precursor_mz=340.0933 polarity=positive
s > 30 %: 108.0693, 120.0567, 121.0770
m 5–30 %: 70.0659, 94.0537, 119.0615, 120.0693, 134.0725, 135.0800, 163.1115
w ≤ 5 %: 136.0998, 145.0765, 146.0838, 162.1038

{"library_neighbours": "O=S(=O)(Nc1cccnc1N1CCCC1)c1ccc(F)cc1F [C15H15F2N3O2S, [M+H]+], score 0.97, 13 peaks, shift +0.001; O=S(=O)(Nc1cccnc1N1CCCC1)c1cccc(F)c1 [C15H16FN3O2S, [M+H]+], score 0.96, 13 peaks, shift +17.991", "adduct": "[M+H]+", "formula": "C15H15F2N3O2S", "fragments": "145.0765 C9H9N2+; 70.0659 C4H8N+", "smiles": "O=S(=O)(Nc1cccnc1N1CCCC1)c1ccc(F)c(F)c1", "instrument": "Bruker timsTOF Pro 2", "collision_energy": "40 eV", "ccs": "171.8"}
